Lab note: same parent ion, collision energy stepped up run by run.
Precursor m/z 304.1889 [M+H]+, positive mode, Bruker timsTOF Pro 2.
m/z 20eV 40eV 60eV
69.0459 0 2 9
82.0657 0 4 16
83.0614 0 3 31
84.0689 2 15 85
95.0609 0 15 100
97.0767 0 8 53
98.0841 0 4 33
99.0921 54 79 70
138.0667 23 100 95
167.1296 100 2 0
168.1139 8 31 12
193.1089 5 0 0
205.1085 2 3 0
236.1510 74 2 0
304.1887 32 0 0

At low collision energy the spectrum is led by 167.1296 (C8H15N4+); at high energy, 95.0609 (C5H7N2+) takes over.
Q: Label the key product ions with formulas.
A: 236.1510 C11H18N5O+, 168.1139 C8H14N3O+, 167.1296 C8H15N4+, 138.0667 C6H8N3O+, 99.0921 C5H11N2+, 98.0841 C5H10N2+, 97.0767 C5H9N2+, 95.0609 C5H7N2+
Q: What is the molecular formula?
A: C14H21N7O
Q: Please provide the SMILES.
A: N1(C(=O)NCCn2cccn2)CCN(C)C(c2ncc[nH]2)C1
